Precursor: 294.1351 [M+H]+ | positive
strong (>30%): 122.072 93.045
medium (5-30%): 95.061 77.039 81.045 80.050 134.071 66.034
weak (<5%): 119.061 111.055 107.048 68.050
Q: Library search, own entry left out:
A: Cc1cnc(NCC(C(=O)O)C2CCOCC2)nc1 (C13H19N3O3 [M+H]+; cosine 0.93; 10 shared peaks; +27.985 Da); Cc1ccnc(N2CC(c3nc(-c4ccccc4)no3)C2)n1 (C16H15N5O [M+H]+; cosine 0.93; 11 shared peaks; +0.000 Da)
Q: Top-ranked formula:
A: C16H15N5O
Q: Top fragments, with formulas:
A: 122.072 C6H8N3+; 95.061 C5H7N2+; 93.045 C5H5N2+
Q: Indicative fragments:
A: 77.039 = phenyl
Q: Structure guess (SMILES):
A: n1oc(C2CN(c3ncc(C)cn3)C2)nc1-c1ccccc1
Q: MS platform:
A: Bruker timsTOF Pro 2
Q: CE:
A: 60 eV
Q: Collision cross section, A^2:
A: 176.8
